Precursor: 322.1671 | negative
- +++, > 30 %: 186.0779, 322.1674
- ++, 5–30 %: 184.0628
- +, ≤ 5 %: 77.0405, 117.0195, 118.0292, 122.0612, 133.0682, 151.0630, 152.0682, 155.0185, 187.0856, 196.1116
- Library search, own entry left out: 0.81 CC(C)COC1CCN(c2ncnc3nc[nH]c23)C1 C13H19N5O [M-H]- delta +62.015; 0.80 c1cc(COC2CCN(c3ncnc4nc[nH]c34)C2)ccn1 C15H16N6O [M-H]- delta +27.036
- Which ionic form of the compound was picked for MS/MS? [M-H]-
- Which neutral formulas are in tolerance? C10H22F5N5O (-0.2 ppm), C18H21N5O (-0.7 ppm), C13H21F4N5 (+3.3 ppm), C12H23F2N5O3 (-7.8 ppm), C13H27FN3O3P (-9.4 ppm); 21 CHNOPSFCl formulas within 10 ppm
- Neutral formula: C18H21N5O
- Can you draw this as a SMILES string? C1C(OCCCc2ccccc2)CCN1c1ncnc2nc[nH]c12
- Instrument: Bruker timsTOF Pro 2
- Energy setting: 20/40/60 eV combined
- CCS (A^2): 179.1
